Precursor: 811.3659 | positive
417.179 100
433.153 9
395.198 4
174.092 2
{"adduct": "[2M+Na]+", "formula": "C23H26N2O4", "groups": "amide; lactam; benzene ring", "smiles": "O=C(NCc1ccc(N2CCCC2=O)cc1)c1ccc(OCC2CCCO2)cc1", "name": "4-[(oxolan-2-yl)methoxy]-N-{[4-(2-oxopyrrolidin-1-yl)phenyl]methyl}benzamide", "instrument": "Bruker timsTOF Pro 2", "collision_energy": "stepped 20/40/60 eV", "ccs": "285.4"}
